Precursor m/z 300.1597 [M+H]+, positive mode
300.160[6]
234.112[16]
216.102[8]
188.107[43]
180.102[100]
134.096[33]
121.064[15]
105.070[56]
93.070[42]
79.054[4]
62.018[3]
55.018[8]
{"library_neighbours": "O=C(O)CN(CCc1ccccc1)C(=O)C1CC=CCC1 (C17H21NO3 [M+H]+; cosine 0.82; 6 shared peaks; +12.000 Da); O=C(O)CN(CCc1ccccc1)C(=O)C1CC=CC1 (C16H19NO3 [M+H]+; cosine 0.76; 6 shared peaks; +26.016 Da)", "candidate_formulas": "C9H23FN5O3P (+0.6 ppm), C18H21NO3 (+0.9 ppm), C11H21N7OS (-1.4 ppm), C12H27Cl2N3O (-2.3 ppm), C13H22ClN5O (+3.8 ppm); 13 CHNOPSFCl formulas within 5 ppm", "formula": "C18H21NO3", "precursor_ion": "C18H22NO3+", "rdbe": "9", "smiles": "O=C(O)CN(CCc1ccccc1)C(=O)C1CC2C=CC1C2", "instrument": "Orbitrap ID-X", "collision_energy": "NCE 30%"}
